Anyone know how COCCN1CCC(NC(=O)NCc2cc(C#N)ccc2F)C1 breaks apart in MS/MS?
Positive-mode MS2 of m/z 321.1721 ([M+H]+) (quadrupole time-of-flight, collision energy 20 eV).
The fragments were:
strong (>30%): 145.1342 321.1726
medium (5-30%): 128.1075 171.1132
weak (<5%): 289.1462
Ion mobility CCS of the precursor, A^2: 174.4
